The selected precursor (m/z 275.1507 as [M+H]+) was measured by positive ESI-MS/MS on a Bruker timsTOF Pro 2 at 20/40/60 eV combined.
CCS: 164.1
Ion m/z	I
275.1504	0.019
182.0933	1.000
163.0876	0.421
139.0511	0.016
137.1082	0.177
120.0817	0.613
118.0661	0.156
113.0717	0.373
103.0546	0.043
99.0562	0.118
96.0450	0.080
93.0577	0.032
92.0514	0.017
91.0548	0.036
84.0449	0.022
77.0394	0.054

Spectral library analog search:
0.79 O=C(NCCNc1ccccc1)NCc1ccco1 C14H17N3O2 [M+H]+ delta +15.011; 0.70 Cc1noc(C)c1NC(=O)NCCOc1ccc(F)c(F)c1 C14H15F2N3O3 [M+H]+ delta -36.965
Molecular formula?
C14H18N4O2
Major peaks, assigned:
182.0933 C8H12N3O2+; 163.0876 C9H11N2O+; 120.0817 C8H10N+
Q: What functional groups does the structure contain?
aniline nitrogen; urea; benzene ring
Which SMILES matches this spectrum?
Cc1cc(CNC(=O)NCCNc2ccccc2)no1
